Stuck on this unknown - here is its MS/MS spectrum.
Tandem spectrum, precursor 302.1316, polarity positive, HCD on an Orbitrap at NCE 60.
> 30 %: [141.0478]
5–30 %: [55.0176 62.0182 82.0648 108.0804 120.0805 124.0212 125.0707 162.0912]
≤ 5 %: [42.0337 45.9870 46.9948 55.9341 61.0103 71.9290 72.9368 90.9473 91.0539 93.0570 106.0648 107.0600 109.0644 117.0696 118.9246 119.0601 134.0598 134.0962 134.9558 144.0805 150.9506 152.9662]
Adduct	[M+H]+
Formula	C16H19N3OS
Smiles	Cc1cccc(NC(=O)CCSc2nc(C)cc(C)n2)c1
